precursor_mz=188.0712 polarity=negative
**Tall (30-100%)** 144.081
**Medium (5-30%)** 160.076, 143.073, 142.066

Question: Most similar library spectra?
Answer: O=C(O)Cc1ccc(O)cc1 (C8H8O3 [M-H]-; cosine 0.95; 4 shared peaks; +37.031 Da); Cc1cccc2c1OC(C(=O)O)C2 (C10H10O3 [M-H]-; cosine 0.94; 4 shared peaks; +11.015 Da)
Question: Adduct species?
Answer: [M-H]-
Question: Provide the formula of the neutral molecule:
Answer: C11H11NO2
Question: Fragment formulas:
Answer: 160.076 C10H10NO-, 144.081 C10H10N-, 143.073 C10H9N-, 142.066 C10H8N-
Question: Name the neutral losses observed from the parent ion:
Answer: CO (carbon monoxide) to 160.076; CO2 (carbon dioxide) to 144.081; CH2O2 (formic acid (or H2O + CO)) to 142.066
Question: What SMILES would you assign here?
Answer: Cc1ccc2[nH]c(C(=O)O)c(C)c2c1
Question: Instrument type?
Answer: Orbitrap ID-X
Question: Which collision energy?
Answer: NCE 60
